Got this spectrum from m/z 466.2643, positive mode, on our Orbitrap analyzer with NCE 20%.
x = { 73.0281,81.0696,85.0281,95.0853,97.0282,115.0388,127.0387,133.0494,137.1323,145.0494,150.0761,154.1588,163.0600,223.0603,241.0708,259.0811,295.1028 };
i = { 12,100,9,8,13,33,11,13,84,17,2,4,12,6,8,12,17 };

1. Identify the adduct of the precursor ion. [M+NH4]+
2. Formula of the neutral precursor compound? C21H36O10
3. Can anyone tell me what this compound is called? (R)-Linalyl beta-vicianoside
4. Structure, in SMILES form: C=CC(C)(CCC=C(C)C)OC1OC(COC2OCC(O)C(O)C2O)C(O)C(O)C1O
5. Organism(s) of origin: Vincetoxicum mongolicum
